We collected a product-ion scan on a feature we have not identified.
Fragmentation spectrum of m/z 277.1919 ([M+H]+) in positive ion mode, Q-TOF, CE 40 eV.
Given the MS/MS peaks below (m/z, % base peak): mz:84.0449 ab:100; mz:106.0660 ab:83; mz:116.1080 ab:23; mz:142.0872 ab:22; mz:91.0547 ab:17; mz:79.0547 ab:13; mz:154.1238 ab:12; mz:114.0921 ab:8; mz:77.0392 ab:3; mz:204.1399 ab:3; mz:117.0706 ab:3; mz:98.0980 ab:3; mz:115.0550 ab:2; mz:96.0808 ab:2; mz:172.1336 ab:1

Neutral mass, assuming [M+H]+: 277.1919 - 1.0073 = 276.1846 Da.
Exam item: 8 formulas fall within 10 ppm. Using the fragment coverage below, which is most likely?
C13H25FN2O3 -1.1 ppm, 56%
C16H24N2O2 +3.1 ppm, 98%
C9H21FN8O +8.6 ppm, 54%
C13H28N2O2S -9.1 ppm, 56%
C16H24N2O2 accounts for the largest share of fragment intensity and is selected (+3.1 ppm, RDBE 6).
Assign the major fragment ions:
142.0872 C7H12NO2+, loss of C9H13N
116.1080 C6H14NO+, loss of C10H11NO
106.0660 C7H8N+, loss of C9H17NO2
91.0547 C7H7+, loss of C9H18N2O2; benzyl/tropylium
84.0449 C4H6NO+, loss of C12H19NO
Compound: CC1CN(C(=O)C(C)C(N)c2ccccc2)C(C)CO1; Formula: C16H24N2O2
